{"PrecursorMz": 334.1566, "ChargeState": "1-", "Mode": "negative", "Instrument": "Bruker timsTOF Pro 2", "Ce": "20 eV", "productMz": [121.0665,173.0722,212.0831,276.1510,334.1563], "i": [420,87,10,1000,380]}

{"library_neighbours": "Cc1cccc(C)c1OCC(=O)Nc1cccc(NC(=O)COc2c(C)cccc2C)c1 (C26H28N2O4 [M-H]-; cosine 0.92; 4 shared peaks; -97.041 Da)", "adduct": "[M-H]-", "candidate_formulas": "C20H21N3O2 (+1.5 ppm), C10H19F2N9O2 (+2.7 ppm), C10H22FN9OS (-4.0 ppm), C19H26ClNO2 (-4.0 ppm), C13H26FN5S2 (+7.5 ppm); 36 CHNOPSFCl formulas within 10 ppm", "formula": "C20H21N3O2", "fragments": "276.1510 C18H18N3-, 121.0665 C8H9O-", "name": "2-(2,6-dimethylphenoxy)-N-[3-(1-methyl-1H-imidazol-2-yl)phenyl]acetamide", "smiles": "Cc1cccc(C)c1OCC(=O)Nc1cccc(-c2nccn2C)c1"}
